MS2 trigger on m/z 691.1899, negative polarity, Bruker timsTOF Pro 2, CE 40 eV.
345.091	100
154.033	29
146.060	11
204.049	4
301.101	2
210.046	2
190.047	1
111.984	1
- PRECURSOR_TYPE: [2M-H]-
- Candidate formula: C17H18N2O4S
- Note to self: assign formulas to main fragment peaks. 345.091 C17H17N2O4S-; 154.033 C7H8NOS-; 146.060 C9H8NO-
- Which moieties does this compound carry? carboxylic acid, amide, benzene ring, thiazole
- What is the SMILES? s1c(C(=O)NC(Cc2ccccc2)C(=O)O)cnc1C1CCCO1
